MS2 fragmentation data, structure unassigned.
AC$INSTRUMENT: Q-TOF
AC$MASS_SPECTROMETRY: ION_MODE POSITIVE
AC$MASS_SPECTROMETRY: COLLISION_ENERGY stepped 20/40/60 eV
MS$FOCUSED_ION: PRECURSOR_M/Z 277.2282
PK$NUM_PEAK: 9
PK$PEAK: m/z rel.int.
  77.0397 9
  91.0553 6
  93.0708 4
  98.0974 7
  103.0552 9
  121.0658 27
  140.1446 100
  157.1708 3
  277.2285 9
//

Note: [M+H]+ assumed; M = 277.2282 - 1.0073 = 276.2209 Da.
Mass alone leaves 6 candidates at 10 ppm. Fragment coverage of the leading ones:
C14H29FN2O2 -1.4 ppm, 67%
C17H28N2O +2.8 ppm, 95%
C15H33O2P -3.2 ppm, 0%
C10H25FN8 +8.3 ppm, 67%
C14H32N2OS -9.5 ppm, 67%
Peak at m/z 121.0658: consistent with C8H9O+ from C17H28N2O, impossible for C10H25FN8.
Scoring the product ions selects C17H28N2O (mass error +2.8 ppm, RDBE 5).
Annotated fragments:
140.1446 C9H18N+, loss of C8H11NO
121.0658 C8H9O+, loss of C9H20N2
103.0552 C8H7+, loss of C9H22N2O
98.0974 C6H12N+, loss of C11H17NO
93.0708 C7H9+, loss of C10H20N2O
91.0553 C7H7+, loss of C10H22N2O; benzyl/tropylium
77.0397 C6H5+, loss of C11H24N2O; phenyl
Fragments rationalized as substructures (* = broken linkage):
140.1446 *CC1CCN(CCC)CC1
121.0658 *C(C)c1cccc(O)c1
103.0552 *c1cccc(C(*)C)c1
77.0397 *c1cccc(*)c1
Matched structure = 3-(1-{[(1-propylpiperidin-4-yl)methyl]amino}ethyl)phenol, C17H28N2O, C1CC(CNC(C)c2cccc(O)c2)CCN1CCC
